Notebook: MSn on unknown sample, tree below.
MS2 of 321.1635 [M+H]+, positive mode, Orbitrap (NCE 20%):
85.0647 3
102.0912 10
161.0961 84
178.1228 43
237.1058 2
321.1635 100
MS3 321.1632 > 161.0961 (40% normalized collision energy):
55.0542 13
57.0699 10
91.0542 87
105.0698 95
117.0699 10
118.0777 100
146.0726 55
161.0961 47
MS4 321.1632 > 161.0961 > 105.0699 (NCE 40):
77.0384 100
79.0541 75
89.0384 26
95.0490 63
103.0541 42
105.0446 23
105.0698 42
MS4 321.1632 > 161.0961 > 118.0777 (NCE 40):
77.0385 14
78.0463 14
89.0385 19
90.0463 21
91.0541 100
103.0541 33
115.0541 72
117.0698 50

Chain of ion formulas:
C17H25N2O2S+ -(C6H12N2OS)-> C11H13O+ -(C3H4O)-> C8H9+
C17H25N2O2S+ -(C6H12N2OS)-> C11H13O+ -(C2H3O)-> C9H10+
1. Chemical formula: C17H24N2O2S
2. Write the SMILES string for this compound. CC(C)(C)c1ccc(C(=O)NC(=S)NCC2CCCO2)cc1
